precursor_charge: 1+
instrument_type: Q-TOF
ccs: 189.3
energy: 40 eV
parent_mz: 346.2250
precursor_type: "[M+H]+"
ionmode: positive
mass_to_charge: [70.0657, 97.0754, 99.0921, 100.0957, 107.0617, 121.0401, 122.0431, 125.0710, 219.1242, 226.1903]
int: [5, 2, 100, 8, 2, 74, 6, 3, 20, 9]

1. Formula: C18H27N5O2
2. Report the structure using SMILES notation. CC1CCCCN1C(=O)CN1CCN(C(=O)Nc2cccnc2)CC1
